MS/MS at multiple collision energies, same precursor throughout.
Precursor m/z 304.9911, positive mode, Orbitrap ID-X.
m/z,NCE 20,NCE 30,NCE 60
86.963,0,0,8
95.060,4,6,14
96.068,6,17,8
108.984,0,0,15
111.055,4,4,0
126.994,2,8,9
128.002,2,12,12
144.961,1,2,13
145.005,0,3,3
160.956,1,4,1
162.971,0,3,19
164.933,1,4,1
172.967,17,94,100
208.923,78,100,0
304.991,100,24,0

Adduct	[M+H]+
Fragments	208.923 C6H3Cl2O2S+; 144.961 C6H3Cl2+; 108.984 C6H2Cl+; 96.068 C5H8N2+; 95.060 C5H7N2+
Formula	C11H10Cl2N2O2S
Smiles	Cc1cc(C)n(S(=O)(=O)c2cc(Cl)ccc2Cl)n1
